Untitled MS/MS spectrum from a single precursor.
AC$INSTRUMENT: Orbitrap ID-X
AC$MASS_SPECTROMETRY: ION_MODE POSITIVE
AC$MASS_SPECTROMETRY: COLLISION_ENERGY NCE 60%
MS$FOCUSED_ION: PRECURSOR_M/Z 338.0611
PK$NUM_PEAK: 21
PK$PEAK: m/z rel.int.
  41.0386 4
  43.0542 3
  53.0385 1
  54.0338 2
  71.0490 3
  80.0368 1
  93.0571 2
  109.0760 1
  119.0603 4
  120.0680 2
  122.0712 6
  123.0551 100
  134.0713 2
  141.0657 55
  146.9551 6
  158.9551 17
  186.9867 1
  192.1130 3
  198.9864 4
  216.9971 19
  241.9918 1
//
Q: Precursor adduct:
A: [M+H]+
Q: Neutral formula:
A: C13H16BrN5O
Q: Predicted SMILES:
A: Cc1cc(C(=O)N2CC(Cn3cc(Br)cn3)C2)nn1C
